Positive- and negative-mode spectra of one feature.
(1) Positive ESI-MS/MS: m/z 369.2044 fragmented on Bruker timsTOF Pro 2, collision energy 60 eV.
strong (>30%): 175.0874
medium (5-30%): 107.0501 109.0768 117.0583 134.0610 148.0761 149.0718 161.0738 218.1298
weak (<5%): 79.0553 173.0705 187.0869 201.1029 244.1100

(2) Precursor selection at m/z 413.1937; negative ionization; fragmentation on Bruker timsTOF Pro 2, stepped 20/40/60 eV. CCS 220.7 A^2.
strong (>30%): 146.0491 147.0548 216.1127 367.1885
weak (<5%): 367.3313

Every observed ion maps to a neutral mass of 368.1971 from 369.2044 as [M+H]+; 368.1955 from 413.1937 as [M+HCOO]-.
Formula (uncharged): C19H24N6O2. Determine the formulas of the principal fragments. from the [M+H]+ precursor, 218.1298 C12H16N3O+, 175.0874 C10H11N2O+, 149.0718 C8H9N2O+, 134.0610 C8H8NO+, 109.0768 C6H9N2+. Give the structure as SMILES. Cc1ccc2oc(N3CCN(C(=O)NCCc4cnn(C)c4)CC3)nc2c1.
